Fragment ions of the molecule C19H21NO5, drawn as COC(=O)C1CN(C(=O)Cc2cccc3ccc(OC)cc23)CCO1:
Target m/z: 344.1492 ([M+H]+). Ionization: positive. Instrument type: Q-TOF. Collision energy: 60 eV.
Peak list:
{171.0807, 100%} {128.0623, 88%} {156.0573, 30%} {86.0606, 16%} {141.0702, 11%} {115.0548, 5%} {127.0549, 3%}
Collision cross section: 177.9
